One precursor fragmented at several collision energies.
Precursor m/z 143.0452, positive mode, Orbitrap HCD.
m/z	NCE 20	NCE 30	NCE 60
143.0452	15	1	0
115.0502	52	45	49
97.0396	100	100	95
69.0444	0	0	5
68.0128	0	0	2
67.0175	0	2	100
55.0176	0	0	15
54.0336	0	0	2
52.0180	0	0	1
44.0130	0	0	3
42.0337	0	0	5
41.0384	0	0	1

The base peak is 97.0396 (C4H5N2O+) when the collision energy is low and 67.0175 (C4H3O+) when it is high.
- Which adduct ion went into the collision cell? [M+H]+
- Assigned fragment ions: 115.0502 C4H7N2O2+; 97.0396 C4H5N2O+; 67.0175 C4H3O+
- What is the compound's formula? C5H6N2O3
- Please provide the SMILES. O=C(O)CC1=NNC(=O)C1
